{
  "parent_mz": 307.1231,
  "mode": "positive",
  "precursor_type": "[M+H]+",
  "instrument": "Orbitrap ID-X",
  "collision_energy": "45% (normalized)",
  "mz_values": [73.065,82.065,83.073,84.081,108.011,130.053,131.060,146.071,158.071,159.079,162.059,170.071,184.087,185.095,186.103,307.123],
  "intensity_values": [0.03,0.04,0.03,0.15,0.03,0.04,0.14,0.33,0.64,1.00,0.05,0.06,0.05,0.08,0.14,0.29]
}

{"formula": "C14H18N4O2S", "smiles": "O=S(C)(=O)N1CCC(CNc2ncnc3ccccc23)C1"}
